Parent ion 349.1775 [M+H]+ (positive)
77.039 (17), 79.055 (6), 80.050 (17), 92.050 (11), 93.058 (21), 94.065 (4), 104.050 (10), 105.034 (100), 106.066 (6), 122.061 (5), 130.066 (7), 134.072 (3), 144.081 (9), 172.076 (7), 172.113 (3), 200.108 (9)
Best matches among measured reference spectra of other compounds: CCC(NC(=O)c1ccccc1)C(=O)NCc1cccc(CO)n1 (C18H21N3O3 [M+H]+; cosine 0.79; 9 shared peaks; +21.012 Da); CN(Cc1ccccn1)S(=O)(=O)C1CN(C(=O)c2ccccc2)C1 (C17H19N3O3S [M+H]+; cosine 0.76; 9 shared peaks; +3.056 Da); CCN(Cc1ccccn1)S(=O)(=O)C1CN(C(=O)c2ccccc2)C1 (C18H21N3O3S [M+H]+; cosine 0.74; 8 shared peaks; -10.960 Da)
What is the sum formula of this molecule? C19H20N6O
Marker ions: 105.034 = benzoyl, 77.039 = phenyl
Proposed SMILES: O=C(NC1(c2nnn(Cc3ccncc3)n2)CCCC1)c1ccccc1
Instrument: Bruker timsTOF Pro 2
Collision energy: 40 eV
Collision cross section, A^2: 188.0
